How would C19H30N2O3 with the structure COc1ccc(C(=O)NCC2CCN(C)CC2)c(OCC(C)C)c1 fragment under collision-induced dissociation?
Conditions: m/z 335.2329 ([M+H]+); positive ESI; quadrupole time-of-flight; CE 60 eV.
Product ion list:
95.0497 -> I=20; 108.0211 -> I=8; 112.1126 -> I=7; 121.0654 -> I=5; 123.0446 -> I=6; 137.0602 -> I=5; 151.0393 -> I=100
